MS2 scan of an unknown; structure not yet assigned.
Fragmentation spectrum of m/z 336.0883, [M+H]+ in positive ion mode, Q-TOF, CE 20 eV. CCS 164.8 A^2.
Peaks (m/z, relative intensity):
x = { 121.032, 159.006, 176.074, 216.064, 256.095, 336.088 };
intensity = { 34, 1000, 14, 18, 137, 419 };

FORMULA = C14H16F3NO3S
SMILES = CC(CS(C)(=O)=O)N(C(=O)c1cc(F)c(F)c(F)c1)C1CC1
NAME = N-cyclopropyl-3,4,5-trifluoro-N-(1-methanesulfonylpropan-2-yl)benzamide
